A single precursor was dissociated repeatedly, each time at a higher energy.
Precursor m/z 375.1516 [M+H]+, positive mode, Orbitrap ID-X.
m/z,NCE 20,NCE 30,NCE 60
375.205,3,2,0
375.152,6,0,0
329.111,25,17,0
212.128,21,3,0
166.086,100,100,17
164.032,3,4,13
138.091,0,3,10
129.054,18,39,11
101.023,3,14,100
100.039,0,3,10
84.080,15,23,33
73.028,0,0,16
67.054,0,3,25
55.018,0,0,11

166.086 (C9H12NO2+) rules the low-energy spectrum, and 101.023 (C4H5O3+) rules the high-energy one.
Fragments: 329.111 C15H16F3N2O3+, 212.128 C11H18NO3+, 166.086 C9H12NO2+, 164.032 C6H5F3NO+, 129.054 C6H9O3+, 101.023 C4H5O3+, 100.039 C4H6NO2+, 84.080 C5H10N+
Formula: C17H21F3N2O4
Smiles: CCOC(=O)CCC(=O)N1CCC(Oc2ccc(C(F)(F)F)cn2)CC1
